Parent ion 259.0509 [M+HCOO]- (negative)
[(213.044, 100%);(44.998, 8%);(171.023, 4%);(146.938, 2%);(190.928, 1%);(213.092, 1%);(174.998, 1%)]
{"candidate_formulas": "C8H16Cl2O2 (-0.2 ppm), C7H10N4O2S (+1.2 ppm), C6H12ClFN2O3 (+3.0 ppm); 8 CHNOPSFCl formulas within 5 ppm", "formula": "C7H10N4O2S", "fragments": "213.044 C7H9N4O2S-", "class": "Benzenoids > Benzene and substituted derivatives > Benzenesulfonamides", "smiles": "NC(N)=NS(=O)(=O)c1ccc(N)cc1", "name": "sulfaguanidine", "instrument": "Orbitrap ID-X", "collision_energy": "NCE 15"}
